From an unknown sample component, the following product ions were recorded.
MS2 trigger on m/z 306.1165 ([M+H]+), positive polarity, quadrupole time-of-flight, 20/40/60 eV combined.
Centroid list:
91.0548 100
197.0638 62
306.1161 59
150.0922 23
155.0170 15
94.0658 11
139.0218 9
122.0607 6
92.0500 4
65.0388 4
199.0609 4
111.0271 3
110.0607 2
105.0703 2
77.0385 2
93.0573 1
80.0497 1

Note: [M+H]+ assumed; M = 306.1165 - 1.0073 = 305.1092 Da.
37 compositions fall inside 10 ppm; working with C16H19NO3S (+2.2 ppm; RDBE 8).
What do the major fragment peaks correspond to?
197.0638 C10H13O2S+, loss of C6H7NO
155.0170 C7H7O2S+, loss of C9H13NO
150.0922 C9H12NO+, loss of C7H8O2S
139.0218 C7H7OS+, loss of C9H13NO2
122.0607 C7H8NO+, loss of C9H12O2S
94.0658 C6H8N+, loss of C10H12O3S
91.0548 C7H7+, loss of C9H13NO3S
Annotation: Cc1cccc(S(=O)(=O)CCCn2ccc(C)cc2=O)c1, C16H19NO3S
